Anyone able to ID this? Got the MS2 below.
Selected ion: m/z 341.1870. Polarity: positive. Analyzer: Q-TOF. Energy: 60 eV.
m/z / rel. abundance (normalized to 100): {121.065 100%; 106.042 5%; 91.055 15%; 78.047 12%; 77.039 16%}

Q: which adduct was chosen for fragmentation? [M+H]+. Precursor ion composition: C20H25N2O3+. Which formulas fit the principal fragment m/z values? 121.065 C8H9O+, 106.042 C7H6O+, 91.055 C7H7+, 78.047 C6H6+, 77.039 C6H5+. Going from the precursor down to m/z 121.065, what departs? C12H16N2O2. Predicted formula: C20H24N2O3. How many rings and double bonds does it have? 10. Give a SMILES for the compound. COc1ccc(CN2CCN(C(=O)C3CC3c3ccco3)CC2)cc1.
